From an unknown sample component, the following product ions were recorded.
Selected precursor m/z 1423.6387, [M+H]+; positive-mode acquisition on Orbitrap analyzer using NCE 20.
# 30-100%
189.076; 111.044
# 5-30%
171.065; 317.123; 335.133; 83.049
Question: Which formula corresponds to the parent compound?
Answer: C66H102O33
Question: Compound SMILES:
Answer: CC(=O)OC1C(C)OC(OC(=O)C23CCC(C)(C)CC2C2=CCC4C5(C)CCC(OC6OC(C(=O)O)C(O)C(O)C6OC6OC(CO)C(O)C(O)C6O)C(C)(C=O)C5CCC4(C)C2(C)CC3O)C(OC2OC(C)C(OC3OCC(O)C(O)C3O)C(O)C2O)C1OC1OC(CO)C(O)C1O
